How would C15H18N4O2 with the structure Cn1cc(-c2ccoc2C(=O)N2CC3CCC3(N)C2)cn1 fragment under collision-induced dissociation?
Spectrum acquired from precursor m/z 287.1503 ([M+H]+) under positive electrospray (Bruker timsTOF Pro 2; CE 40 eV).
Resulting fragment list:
dominant (30-100%): 119.0610 [C7H7N2+] 175.0510 [C9H7N2O2+] | intermediate (5-30%): 134.0245 [C7H4NO2+] 147.0561 [C8H7N2O+] 160.0276 [C8H4N2O2+] | minor (0-5%): 97.0401 149.0720 [C8H9N2O+]
CCS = 168.1
